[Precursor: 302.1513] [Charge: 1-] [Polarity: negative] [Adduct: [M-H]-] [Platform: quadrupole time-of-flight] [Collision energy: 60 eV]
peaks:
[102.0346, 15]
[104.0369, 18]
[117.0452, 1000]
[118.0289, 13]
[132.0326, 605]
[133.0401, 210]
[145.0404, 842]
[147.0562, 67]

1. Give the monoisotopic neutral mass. 303.1583
2. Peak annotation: 147.0562 C8H7N2O-, 145.0404 C8H5N2O-, 133.0401 C7H5N2O-, 132.0326 C7H4N2O-, 117.0452 C7H5N2-
3. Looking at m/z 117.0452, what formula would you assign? C7H5N2-
4. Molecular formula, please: C16H21N3O3
5. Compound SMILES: O=C(Cn1c(=O)[nH]c2ccccc21)NC1CCC(CO)CC1
6. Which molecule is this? 2-(2-oxo-2,3-dihydro-1H-1,3-benzodiazol-1-yl)-N-[(1r,4r)-4-(hydroxymethyl)cyclohexyl]acetamide
